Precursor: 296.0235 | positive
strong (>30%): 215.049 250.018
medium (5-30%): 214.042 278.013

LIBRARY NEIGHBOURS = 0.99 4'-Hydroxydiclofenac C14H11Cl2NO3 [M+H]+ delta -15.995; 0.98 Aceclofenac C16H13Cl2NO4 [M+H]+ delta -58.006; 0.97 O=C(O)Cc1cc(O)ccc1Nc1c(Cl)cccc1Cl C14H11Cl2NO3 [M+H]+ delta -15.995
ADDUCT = [M+H]+
CANDIDATE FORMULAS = C14H11Cl2NO2 (-1.6 ppm), C8H8F2N3O5P (-2.5 ppm), C12H9NO6S (+4.0 ppm), C10H11F2NO3S2 (+4.7 ppm); 30 CHNOPSFCl formulas within 5 ppm
FORMULA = C14H11Cl2NO2
FRAGMENTS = 278.013 C14H10Cl2NO+, 250.018 C13H10Cl2N+, 215.049 C13H10ClN+, 214.042 C13H9ClN+
NEUTRAL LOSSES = H2O (water) to 278.013; CH2O2 (formic acid (or H2O + CO)) to 250.018
SMILES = O=C(O)Cc1ccccc1Nc1c(Cl)cccc1Cl
NAME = diclofenac
INSTRUMENT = Orbitrap ID-X
COLLISION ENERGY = NCE 20
